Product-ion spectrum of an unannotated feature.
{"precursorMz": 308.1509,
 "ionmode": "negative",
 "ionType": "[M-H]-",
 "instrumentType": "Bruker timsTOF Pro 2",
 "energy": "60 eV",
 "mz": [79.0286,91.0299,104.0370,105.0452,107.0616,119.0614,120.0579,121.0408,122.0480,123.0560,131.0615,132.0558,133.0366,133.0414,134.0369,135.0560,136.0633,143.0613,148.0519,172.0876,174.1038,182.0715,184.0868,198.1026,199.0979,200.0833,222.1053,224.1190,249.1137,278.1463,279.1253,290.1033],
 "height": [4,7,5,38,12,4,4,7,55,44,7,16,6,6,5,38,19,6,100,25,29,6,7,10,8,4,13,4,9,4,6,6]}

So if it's [M-H]-, the molecule itself is 308.1509 + 1.0073 = 309.1582 Da.
A 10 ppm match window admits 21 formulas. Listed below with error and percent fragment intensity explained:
C17H19N5O -2.5 ppm, 96%
C9H21ClFN9 -3.5 ppm, 75%
C14H20FN5O2 -6.2 ppm, 94%
C15H24N3O2P -7.9 ppm, 95%
C16H24ClN3O -8.5 ppm, 90%
C17H19N5O was retained as the molecular formula: -2.5 ppm, RDBE 11, best fragment agreement.
Interpreting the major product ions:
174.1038 C10H12N3-, loss of C7H6N2O
148.0519 C7H6N3O-, loss of C10H12N2
135.0560 C7H7N2O-, loss of C10H11N3
123.0560 C6H7N2O-, loss of C11H11N3
105.0452 C6H5N2-, loss of C11H13N3O
Cleaved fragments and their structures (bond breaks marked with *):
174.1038 *N(*)c1nc(C2CC2)nc2c1CCC2
148.0519 *N1Cc2nc(C)nc(O)c2C1
135.0560 *Cc1nc(C)nc(O)c1C*
Identity: 6-{2-cyclopropyl-5H,6H,7H-cyclopenta[d]pyrimidin-4-yl}-2-methyl-5H,6H,7H-pyrrolo[3,4-d]pyrimidin-4-ol, C17H19N5O, structure Cc1nc(O)c2c(n1)CN(c1nc(C3CC3)nc3c1CCC3)C2.
